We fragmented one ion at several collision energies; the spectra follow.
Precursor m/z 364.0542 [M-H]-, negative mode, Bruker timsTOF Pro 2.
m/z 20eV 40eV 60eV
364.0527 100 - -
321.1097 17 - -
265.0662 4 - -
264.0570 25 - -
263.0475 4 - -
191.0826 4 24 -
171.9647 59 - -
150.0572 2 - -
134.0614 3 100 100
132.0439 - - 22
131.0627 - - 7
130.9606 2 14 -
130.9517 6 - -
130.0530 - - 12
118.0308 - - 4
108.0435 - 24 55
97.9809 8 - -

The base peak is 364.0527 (C14H14N5O3S2-) when the collision energy is low and 134.0614 (C8H8NO-) when it is high.
- From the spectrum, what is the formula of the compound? C14H15N5O3S2
- Proposed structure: CNC(=O)C1CN(C(=O)CSc2nnc(N)s2)c2ccccc2O1
